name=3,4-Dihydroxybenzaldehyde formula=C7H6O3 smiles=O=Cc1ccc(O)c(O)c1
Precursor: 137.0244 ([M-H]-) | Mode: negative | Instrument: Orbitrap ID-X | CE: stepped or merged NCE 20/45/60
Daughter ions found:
s [30-100%]: [137.0239 [C7H5O3-]]
m [5-30%]: [108.0212 [C6H4O2-]]
w [0-5%]: [136.0161]
